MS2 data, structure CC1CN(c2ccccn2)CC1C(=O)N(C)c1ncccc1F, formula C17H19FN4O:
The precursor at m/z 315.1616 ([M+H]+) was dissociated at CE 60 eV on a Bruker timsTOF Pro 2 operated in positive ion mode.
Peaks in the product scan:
78.0347: 100%, 95.0502: 12% = C6H7O+, 95.0614: 16%, 107.0613: 60%, 112.0440: 14% = C5H5FN2+, 117.0581: 10%, 118.0660: 19%, 119.0636: 37%, 121.0404: 21% = C6H5N2O+, 127.0674: 22% = C6H8FN2+, 130.0656: 23% = C9H8N+, 131.0611: 17%, 144.0803: 38% = C10H10N+, 145.0774: 48%, 146.0838: 29% = C9H10N2+, 156.0685: 36% = C10H8N2+, 159.0921: 14% = C10H11N2+, 161.1075: 19% = C10H13N2+, 170.0840: 11% = C11H10N2+, 171.0925: 49%
